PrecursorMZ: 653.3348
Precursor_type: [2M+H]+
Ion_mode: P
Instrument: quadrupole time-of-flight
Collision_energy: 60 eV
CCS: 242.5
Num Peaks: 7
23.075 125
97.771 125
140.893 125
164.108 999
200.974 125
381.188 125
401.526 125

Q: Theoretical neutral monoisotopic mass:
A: 326.1630
Q: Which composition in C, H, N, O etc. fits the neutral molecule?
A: C19H22N2O3
Q: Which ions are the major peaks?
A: 164.108 C10H14NO+
Q: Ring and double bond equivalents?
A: 10
Q: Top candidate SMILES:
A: Cc1ccnc(OCC)c1C(=O)N1CCC(Oc2ccccc2)C1
Q: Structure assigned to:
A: 2-ethoxy-4-methyl-3-[(3R)-3-phenoxypyrrolidine-1-carbonyl]pyridine
